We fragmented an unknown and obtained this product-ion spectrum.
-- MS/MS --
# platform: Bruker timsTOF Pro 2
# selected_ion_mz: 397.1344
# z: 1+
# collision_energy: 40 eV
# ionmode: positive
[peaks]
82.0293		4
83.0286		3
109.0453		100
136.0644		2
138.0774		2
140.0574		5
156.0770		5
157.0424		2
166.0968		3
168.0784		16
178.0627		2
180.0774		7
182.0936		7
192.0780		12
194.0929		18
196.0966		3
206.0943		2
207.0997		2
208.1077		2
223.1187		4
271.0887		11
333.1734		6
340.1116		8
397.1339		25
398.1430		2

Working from [M+H]+: M = 397.1344 - 1.0073 = 396.1271 Da.
Mass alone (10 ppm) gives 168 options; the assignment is C17H21FN4O4S, error +0.9 ppm, RDBE 9.
Diagnostic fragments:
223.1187 C10H15N4O2+, loss of C7H7FO2S
194.0929 C9H12N3O2+, loss of C8H10FNO2S
156.0770 C6H10N3O2+, loss of C11H12FNO2S
140.0574 C6H8N2O2+, loss of C11H14FN2O2S
109.0453 C7H6F+, loss of C10H16N4O4S; fluorobenzyl
Here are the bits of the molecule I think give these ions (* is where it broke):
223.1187 *NC1CCN(c2cc(=O)n(C)c(=O)n2C)C1
156.0770 *N(*)c1cc(=O)n(C)c(=O)n1C
140.0574 *c1cc(=O)n(C)c(=O)n1C
109.0453 *Cc1ccccc1F
Output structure c1(=O)n(C)c(N2CCC(NS(=O)(=O)Cc3ccccc3F)C2)cc(=O)n1C, formula C17H21FN4O4S.
